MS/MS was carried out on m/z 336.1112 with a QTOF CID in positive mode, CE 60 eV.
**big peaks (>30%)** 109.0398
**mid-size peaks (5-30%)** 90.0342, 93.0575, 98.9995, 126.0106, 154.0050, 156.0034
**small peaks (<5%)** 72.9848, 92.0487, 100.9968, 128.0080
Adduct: [M+H]+
Formula: C16H18ClN3O3
Fragments: 154.0050 C7H5ClNO+, 126.0106 C6H5ClN+, 109.0398 C5H5N2O+
Rdbe: 9
Groups: carboxylic acid; amide; benzene ring; pyrazole; aryl chloride
Smiles: Cc1cc(C(=O)Nc2ccc(C(=O)O)c(Cl)c2)nn1C(C)(C)C
